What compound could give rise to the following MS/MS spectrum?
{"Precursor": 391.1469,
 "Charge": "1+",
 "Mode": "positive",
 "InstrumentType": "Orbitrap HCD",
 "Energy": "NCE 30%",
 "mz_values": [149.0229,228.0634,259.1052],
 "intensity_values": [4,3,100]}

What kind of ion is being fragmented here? [M+H]+
Parent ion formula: C15H19N8O5+
Which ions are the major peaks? 259.1052 C10H11N8O+
How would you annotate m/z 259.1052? C10H11N8O+
Proposed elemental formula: C15H18N8O5
Assigned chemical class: Purine nucleosides
Substructure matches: amide, alcohol, imidazole, pyrazole, pyrimidine
Which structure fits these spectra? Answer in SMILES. CNC(=O)c1cnn(-c2nc(N)c3ncn(C4OC(CO)C(O)C4O)c3n2)c1
Can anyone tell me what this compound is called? Regadenoson
